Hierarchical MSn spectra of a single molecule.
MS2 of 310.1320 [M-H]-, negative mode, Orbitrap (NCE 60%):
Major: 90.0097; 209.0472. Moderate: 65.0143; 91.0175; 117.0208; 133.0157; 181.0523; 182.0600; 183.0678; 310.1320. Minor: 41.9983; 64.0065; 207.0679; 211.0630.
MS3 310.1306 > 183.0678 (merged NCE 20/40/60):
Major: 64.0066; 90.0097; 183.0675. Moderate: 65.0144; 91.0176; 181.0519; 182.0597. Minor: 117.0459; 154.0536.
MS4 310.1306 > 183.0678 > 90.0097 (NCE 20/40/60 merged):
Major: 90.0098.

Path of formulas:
C16H16N5O2- -(C6H9NO2)-> C10H7N4- -(C6H7N)-> C4N3-
- Neutral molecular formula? C16H17N5O2
- Predicted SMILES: N#Cc1cnn(-c2ccccc2)c1NC(=O)CN1CCOCC1
